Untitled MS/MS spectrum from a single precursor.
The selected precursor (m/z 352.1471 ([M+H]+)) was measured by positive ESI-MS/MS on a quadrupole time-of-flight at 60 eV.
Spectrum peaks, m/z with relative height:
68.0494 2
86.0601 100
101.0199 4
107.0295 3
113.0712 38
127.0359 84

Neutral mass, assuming [M+H]+: 352.1471 - 1.0073 = 351.1398 Da.
Mass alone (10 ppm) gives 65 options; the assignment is C17H19F2N3O3, error +1.1 ppm, RDBE 9.
Interpreting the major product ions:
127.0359 C7H5F2+, loss of C10H15N3O3
113.0712 C5H9N2O+, loss of C12H11F2NO2
107.0295 C7H4F+, loss of C10H16FN3O3
86.0601 C4H8NO+, loss of C13H12F2N2O2
Possible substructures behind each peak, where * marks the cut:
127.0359 *Cc1cccc(F)c1F
113.0712 *c1nnc(C(C)C)o1
86.0601 *C1COCCN1*
The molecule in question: 2-(2,3-difluorophenyl)-1-{3-[5-(propan-2-yl)-1,3,4-oxadiazol-2-yl]morpholin-4-yl}ethan-1-one (C17H19F2N3O3), SMILES CC(C)c1nnc(C2COCCN2C(=O)Cc2cccc(F)c2F)o1.
